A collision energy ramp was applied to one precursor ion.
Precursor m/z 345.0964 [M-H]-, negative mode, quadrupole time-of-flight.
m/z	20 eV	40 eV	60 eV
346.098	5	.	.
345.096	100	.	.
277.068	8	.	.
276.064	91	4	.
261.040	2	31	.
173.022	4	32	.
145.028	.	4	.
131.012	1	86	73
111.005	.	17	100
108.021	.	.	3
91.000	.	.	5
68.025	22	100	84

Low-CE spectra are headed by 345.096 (C17H12F3N4O-); high-CE spectra are headed by 111.005 (C6HF2-).
What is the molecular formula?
C17H13F3N4O
Enter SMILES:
n1(CC(NC(=O)c2cc(F)c(F)c(F)c2)c2ccccc2)cncn1
